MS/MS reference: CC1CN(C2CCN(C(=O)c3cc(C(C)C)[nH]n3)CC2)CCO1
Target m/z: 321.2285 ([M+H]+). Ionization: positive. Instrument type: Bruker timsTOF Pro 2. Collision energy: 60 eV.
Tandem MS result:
strong (>30%): 137.071 [C7H9N2O+]
medium (5-30%): 122.048 [C6H6N2O+] 94.053 [C5H6N2+]
weak (<5%): 84.081 [C5H10N+]
Ion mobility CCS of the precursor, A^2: 176.3
